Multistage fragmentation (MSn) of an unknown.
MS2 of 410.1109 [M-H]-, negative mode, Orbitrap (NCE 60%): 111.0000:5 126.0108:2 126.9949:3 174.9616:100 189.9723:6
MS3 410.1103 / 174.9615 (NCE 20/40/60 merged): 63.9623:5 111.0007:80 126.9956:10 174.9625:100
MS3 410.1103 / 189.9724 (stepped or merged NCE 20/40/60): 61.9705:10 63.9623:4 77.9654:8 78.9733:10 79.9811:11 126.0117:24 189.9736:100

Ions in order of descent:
C19H22ClFN3O2S-, minus C13H18FN3 gives C6H4ClO2S-
C19H22ClFN3O2S-, minus C13H17FN2 gives C6H5ClNO2S-
Q: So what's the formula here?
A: C19H23ClFN3O2S
Q: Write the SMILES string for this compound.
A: C1CN(C)CCN1C(CNS(=O)(=O)c1ccc(Cl)cc1)c1ccc(F)cc1
